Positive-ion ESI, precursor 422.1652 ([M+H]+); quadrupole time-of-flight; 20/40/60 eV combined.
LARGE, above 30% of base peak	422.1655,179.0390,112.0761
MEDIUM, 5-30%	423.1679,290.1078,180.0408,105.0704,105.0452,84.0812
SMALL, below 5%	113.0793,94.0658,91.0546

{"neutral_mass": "421.1572", "precursor_ion": "C22H24N5O2S+", "fragments": "179.0390 C7H7N4S+; 112.0761 C6H10NO+; 105.0704 C8H9+; 105.0452 C6H5N2+; 84.0812 C5H10N+", "diagnostic_ions": "91.0546 = benzyl/tropylium, 84.0812 = tetrahydropyridinium (piperidine type)", "formula": "C22H23N5O2S", "rdbe": "14", "groups": "amide; benzene ring; pyridine; piperidine", "smiles": "O=C(Nc1nnc(-c2ccccn2)s1)C1CCN(C(=O)CCc2ccccc2)CC1"}
